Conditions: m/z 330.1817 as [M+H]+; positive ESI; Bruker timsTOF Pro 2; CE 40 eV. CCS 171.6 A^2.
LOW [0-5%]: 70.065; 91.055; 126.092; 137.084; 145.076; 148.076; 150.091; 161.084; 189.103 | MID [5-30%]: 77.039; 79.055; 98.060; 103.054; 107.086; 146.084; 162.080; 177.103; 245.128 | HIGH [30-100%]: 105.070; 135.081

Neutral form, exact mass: 329.1739. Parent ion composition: C18H24N3O3+. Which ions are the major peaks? 177.103 C10H13N2O+, 162.080 C9H10N2O+, 135.081 C9H11O+, 105.070 C8H9+, 98.060 C5H8NO+. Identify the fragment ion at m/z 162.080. C9H10N2O+. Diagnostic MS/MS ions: 77.039 = phenyl, 70.065 = pyrrolinium (proline/pyrrolidine immonium). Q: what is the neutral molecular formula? C18H23N3O3. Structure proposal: CCC(=O)N1CCC(c2nc(Cc3cc(C)ccc3OC)no2)C1.
